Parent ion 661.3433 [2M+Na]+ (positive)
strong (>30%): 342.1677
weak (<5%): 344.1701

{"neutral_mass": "319.1784", "formula": "C18H25NO4", "instrument": "Bruker timsTOF Pro 2", "collision_energy": "20 eV", "ccs": "268.3"}
